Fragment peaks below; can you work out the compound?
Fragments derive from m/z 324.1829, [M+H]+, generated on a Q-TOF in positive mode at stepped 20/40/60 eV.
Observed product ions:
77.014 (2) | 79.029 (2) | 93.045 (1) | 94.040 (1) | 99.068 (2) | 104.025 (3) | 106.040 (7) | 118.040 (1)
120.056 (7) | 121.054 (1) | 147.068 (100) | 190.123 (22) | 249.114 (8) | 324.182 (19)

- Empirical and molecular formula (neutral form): C18H21N5O
- SMILES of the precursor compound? CN(CC1OCCN(C)C1c1ccccc1)c1cnc(C#N)cn1
